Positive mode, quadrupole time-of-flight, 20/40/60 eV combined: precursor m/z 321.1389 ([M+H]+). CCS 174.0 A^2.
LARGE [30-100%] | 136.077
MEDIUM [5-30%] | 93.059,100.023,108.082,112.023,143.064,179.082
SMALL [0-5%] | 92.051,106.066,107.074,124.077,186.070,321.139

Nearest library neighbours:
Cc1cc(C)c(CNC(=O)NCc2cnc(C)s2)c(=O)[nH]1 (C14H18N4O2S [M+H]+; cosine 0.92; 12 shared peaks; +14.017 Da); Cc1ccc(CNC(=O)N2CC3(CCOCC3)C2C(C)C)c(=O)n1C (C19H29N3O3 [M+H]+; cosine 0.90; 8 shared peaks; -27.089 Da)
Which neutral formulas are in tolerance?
C15H20N4O2S (+2.9 ppm), C12H19ClF2N6 (-3.6 ppm), C10H18F2N8S (-8.4 ppm), C15H17FN4O3 (+9.9 ppm); 49 CHNOPSFCl formulas within 10 ppm
What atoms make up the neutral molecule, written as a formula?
C15H20N4O2S
What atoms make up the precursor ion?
C15H21N4O2S+
Fragment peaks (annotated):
179.082 C9H11N2O2+, 143.064 C6H11N2S+, 136.077 C8H10NO+
What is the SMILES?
c1(CNC(=O)N(C)Cc2cnc(C)s2)c(C)cc(C)[nH]c1=O
